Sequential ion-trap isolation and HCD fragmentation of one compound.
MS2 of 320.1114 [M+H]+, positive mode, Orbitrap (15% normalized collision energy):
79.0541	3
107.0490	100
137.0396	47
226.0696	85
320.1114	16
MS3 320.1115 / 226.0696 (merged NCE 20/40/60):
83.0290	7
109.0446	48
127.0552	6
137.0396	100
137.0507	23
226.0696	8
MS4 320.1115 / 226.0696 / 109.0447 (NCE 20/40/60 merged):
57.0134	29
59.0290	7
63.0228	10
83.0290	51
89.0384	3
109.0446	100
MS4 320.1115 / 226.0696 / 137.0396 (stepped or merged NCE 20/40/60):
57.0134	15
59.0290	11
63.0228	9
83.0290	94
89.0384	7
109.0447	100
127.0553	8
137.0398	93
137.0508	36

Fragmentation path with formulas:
C17H19FNO2S+, minus C6H6O gives C11H13FNOS+, minus C4H7NOS gives C7H6F+
C17H19FNO2S+, minus C6H6O gives C11H13FNOS+, minus C3H7NS gives C8H6FO+
FORMULA: C17H18FNO2S
SMILES: C1CSC(c2ccco2)CCN1C(=O)c1ccc(C)c(F)c1
